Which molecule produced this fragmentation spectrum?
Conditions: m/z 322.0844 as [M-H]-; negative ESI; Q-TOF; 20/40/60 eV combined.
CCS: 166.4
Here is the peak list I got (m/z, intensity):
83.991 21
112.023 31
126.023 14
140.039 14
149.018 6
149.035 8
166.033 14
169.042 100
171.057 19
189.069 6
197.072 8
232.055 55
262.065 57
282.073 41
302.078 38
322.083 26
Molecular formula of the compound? C12H16F3N3O2S
Annotated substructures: amide, tertiary amine, morpholine, thiazole, trifluoromethyl
Connectivity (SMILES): CC(NC(=O)C1COCCN1CC(F)(F)F)c1nccs1
Identity: N-[1-(1,3-thiazol-2-yl)ethyl]-4-(2,2,2-trifluoroethyl)morpholine-3-carboxamide
